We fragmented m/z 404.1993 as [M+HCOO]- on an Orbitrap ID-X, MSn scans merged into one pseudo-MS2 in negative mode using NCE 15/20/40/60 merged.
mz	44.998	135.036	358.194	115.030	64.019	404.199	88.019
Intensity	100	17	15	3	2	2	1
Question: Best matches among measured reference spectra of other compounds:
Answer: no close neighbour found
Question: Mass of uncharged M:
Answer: 359.2009
Question: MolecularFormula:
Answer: C20H26FN3O2
Question: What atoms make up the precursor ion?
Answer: C21H27FN3O4-
Question: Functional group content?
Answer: amide, methoxy, aniline nitrogen, nitrile, benzene ring, piperidine, aryl fluoride
Question: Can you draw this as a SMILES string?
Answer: C(=O)(NCC1CCCC1OC)C1CCN(c2ccc(C#N)cc2F)CC1
